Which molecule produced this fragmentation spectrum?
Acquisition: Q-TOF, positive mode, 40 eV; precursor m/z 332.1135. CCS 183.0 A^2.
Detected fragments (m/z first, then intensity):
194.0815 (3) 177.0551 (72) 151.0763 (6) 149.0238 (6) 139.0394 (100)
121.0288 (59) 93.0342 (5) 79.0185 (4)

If [M+H]+ is correct, the neutral compound is 332.1135 - 1.0073 = 331.1062 Da.
10 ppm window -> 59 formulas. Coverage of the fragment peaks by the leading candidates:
C10H17N7O4S -0.1 ppm, 100%
C14H18FNO7 -1.5 ppm, 100%
C17H17NO6 +1.9 ppm, 100%
C18H13N5O2 -2.1 ppm, 100%
C12H18ClN5O4 +4.5 ppm, 100%
Explained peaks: C17H17NO6 ties C18H13N5O2. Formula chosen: C17H17NO6 (+1.9 ppm, RDBE 10).
Top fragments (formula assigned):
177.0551 C10H9O3+, loss of C7H9NO3
151.0763 C9H11O2+, loss of C8H7NO4
149.0238 C8H5O3+, loss of C9H13NO3
139.0394 C7H7O3+, loss of C10H11NO3
121.0288 C7H5O2+, loss of C10H13NO4
Portions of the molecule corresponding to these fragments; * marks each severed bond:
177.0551 *C(=O)c1ccc2c(c1)OCCCO2
151.0763 *c1ccc2c(c1)OCCCO2
139.0394 *Cc1cc(C(=O)O)c(C)o1
121.0288 *Cc1cc(C(*)=O)c(C)o1
Correct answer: c1(C(=O)NCc2cc(C(=O)O)c(C)o2)ccc2c(c1)OCCCO2 with formula C17H17NO6
